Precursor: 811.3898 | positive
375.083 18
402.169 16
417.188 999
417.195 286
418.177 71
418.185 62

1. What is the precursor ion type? [2M+Na]+
2. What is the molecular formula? C22H26N4O3
3. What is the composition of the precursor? C44H52N8NaO6+
4. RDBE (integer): 12
5. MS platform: Bruker timsTOF Pro 2
6. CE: 60 eV
7. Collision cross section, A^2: 274.0
